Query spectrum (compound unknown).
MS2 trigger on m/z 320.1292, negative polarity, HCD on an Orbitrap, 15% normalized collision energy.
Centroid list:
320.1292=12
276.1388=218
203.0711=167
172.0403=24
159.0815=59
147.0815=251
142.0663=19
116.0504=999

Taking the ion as [M-H]-, the neutral mass is 320.1292 + 1.0073 = 321.1365 Da.
There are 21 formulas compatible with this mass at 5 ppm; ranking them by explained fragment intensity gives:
C20H19NO3 -0.1 ppm, 100%
C11H21FN5O3P -0.4 ppm, 99%
C10H17F2N7O3 +1.2 ppm, 98%
C14H20N5O2P +3.2 ppm, 90%
C17H20FNO4 -3.6 ppm, 87%
Rather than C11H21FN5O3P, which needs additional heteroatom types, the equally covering C20H19NO3 is selected (-0.1 ppm, RDBE 12).
Fragments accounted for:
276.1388 C19H18NO-, loss of carbon dioxide (CO2)
203.0711 C12H11O3-, loss of C8H7N
159.0815 C11H11O-, loss of C9H7NO2
147.0815 C10H11O-, loss of C10H7NO2
116.0504 C8H6N-, loss of C12H12O3
Likely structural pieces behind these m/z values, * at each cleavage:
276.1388 *C(CC(=O)c1ccc(C)cc1C)c1c[nH]c2ccccc12
203.0711 *C(CC(=O)c1ccc(C)cc1C)C(=O)O
159.0815 *C(*)CC(=O)c1ccc(C)cc1C
147.0815 *CC(=O)c1ccc(C)cc1C
Output: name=Auxinole; formula=C20H19NO3; smiles=Cc1ccc(C(=O)CC(C(=O)O)c2c[nH]c3ccccc23)c(C)c1
